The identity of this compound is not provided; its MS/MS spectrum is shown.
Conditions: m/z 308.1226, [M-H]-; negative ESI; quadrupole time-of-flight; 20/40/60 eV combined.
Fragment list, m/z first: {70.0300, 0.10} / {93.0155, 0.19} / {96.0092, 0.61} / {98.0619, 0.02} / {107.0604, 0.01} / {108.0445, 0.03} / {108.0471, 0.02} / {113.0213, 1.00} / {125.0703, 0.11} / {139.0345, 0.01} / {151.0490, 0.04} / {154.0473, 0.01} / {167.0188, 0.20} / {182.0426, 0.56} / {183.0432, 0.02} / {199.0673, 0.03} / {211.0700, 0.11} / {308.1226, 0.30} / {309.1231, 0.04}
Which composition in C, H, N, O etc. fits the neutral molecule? C15H17F2N3O2
Give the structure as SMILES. CCc1cc(CNC(=O)NC(C)c2ccc(F)c(F)c2)on1
